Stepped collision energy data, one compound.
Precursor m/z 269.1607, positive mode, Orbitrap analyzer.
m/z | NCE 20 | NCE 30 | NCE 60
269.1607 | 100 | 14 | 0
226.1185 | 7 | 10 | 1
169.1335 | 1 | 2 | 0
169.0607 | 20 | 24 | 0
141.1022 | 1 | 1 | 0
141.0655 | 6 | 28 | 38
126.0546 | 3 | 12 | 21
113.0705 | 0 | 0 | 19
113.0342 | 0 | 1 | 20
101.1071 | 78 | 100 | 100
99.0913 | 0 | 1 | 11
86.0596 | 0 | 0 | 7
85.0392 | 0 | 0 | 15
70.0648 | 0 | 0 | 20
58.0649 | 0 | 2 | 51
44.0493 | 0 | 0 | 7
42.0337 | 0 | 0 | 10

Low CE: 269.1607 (C12H21N4O3+) most intense. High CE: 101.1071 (C5H13N2+) most intense.
By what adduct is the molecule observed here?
[M+H]+
Which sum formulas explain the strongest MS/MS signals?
226.1185 C10H16N3O3+; 169.0607 C7H9N2O3+; 141.0655 C6H9N2O2+; 126.0546 C6H8NO2+; 113.0705 C5H9N2O+; 113.0342 C4H5N2O2+; 101.1071 C5H13N2+; 99.0913 C5H11N2+
Chemical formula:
C12H20N4O3
Canonical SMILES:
CN1CCN(C(=O)CCCN2C(=O)CNC2=O)CC1
